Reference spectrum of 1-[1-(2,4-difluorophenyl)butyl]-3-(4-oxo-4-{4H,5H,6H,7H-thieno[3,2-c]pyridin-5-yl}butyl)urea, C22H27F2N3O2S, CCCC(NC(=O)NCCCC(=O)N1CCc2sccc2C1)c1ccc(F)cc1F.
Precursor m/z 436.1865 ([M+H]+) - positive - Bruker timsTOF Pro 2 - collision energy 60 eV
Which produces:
210.0781:41 208.0799:611 166.0330:106 148.0222:35 140.0534:172[C7H10NS+] 127.0359:999[C7H5F2+] 123.0266:210[C7H7S+] 112.0396:40[C5H6NO2+] 111.0266:221[C6H7S+] 98.0602:895[C5H8NO+] 86.0603:78[C4H8NO+] 69.0337:27[C4H5O+]
Collision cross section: 210.6
